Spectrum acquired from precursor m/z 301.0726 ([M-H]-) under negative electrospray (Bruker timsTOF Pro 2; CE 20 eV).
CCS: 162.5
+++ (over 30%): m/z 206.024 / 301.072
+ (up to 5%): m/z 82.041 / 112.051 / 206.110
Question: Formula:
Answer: C12H10F4N4O
Question: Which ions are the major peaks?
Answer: 206.024 C8H4F4NO-
Question: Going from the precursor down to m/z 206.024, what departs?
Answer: C4H5N3
Question: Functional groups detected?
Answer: amide; benzene ring; trifluoromethyl; aryl fluoride
Question: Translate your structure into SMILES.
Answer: Cc1nc(CNC(=O)c2ccc(F)c(C(F)(F)F)c2)n[nH]1
